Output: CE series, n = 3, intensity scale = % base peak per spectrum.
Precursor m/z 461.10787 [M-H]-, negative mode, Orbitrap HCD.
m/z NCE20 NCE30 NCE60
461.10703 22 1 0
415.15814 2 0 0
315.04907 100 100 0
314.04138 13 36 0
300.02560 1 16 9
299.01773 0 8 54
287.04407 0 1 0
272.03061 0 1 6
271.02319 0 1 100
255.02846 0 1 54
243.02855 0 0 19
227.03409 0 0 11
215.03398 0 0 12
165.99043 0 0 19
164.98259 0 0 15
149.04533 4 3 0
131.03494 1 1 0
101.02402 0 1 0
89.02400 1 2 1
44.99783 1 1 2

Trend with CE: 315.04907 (C16H11O7-) dominant early, 271.02319 (C14H7O6-) dominant late.
From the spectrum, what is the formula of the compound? C22H22O11. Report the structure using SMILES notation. COc1cc(O)c2c(=O)c(OC3OC(C)C(O)C(O)C3O)c(-c3ccc(O)cc3)oc2c1O.
